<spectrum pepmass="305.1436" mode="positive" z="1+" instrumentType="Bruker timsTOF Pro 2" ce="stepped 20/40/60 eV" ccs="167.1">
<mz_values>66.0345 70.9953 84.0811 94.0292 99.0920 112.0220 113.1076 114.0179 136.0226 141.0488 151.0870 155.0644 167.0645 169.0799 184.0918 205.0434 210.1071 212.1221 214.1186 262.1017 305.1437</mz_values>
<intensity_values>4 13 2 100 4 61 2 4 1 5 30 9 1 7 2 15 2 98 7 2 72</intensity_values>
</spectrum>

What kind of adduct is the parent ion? [M+H]+. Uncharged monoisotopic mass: 304.1358. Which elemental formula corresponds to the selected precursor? C15H21N4OS+. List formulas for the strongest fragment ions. 212.1221 C10H18N3S+, 205.0434 C10H9N2OS+, 169.0799 C8H13N2S+, 155.0644 C7H11N2S+, 151.0870 C8H11N2O+, 141.0488 C6H9N2S+, 112.0220 C5H6NS+, 94.0292 C5H4NO+. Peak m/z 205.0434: C10H9N2OS+. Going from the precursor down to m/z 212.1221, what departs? C5H3NO. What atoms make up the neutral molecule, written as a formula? C15H20N4OS. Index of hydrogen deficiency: 8. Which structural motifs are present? amide; tertiary amine; thiazole. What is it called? 1-[(2-methyl-1,3-thiazol-4-yl)methyl]-4-(1H-pyrrole-3-carbonyl)-1,4-diazepane. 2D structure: Cc1nc(CN2CCCN(C(=O)c3cc[nH]c3)CC2)cs1.
